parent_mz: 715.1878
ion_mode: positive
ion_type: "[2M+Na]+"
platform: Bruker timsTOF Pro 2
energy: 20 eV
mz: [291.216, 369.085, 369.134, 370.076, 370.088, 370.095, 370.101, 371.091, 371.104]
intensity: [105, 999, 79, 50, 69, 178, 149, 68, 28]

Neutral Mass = 346.0987
Formula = C17H18N2O4S
